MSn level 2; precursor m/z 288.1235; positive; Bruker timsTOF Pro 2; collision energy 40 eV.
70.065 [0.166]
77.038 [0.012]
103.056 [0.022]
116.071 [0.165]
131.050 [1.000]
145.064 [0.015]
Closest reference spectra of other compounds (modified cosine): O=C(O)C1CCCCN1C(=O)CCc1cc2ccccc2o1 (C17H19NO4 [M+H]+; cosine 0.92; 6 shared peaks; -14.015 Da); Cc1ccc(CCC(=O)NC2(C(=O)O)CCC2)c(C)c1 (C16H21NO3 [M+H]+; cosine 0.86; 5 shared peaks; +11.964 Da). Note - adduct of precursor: [M+H]+. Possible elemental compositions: C16H17NO4 (+1.6 ppm), C8H21N3O6S (+3.9 ppm), C6H16ClF2N9 (-8.0 ppm), C10H22ClNO6 (+9.3 ppm), C11H23F2NOS2 (-9.4 ppm); 30 CHNOPSFCl formulas within 10 ppm. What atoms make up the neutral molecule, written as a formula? C16H17NO4. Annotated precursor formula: C16H18NO4+. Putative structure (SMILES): c1cccc2oc(CCC(=O)N3CCCC3C(=O)O)cc12.
